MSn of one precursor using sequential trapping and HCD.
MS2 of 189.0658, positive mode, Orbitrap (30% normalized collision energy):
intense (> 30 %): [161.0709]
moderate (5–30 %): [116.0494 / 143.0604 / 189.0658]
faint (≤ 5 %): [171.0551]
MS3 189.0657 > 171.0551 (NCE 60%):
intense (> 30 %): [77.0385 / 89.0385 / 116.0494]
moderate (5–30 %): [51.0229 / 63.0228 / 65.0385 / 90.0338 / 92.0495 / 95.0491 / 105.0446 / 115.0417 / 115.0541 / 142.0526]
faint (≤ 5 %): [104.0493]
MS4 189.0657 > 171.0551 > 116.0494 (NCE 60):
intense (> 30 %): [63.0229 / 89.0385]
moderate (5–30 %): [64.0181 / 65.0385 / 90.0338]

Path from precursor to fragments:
C10H9N2O2+ -(H2O)-> C10H7N2O+ -(C2HNO)-> C8H6N+
Which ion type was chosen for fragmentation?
[M+H]+
Elemental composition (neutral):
C10H8N2O2
Proposed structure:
c1cccc2nc(C(=O)O)cc(N)c12
